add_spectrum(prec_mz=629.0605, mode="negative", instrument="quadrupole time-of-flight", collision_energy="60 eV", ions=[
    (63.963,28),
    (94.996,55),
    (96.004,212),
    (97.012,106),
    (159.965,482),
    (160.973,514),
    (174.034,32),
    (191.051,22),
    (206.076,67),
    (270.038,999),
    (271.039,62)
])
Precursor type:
[2M-H]-
Empirical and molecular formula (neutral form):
C11H13N3O4S2
Which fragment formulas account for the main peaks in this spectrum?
270.038 C10H12N3O2S2-, 174.034 C5H8N3O2S-, 97.012 C5H5S-, 96.004 C5H4S-, 94.996 C5H3S-
Unsaturation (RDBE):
7
Give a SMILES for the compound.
Cc1sc(C(=O)O)cc1S(=O)(=O)N(C)c1cnn(C)c1
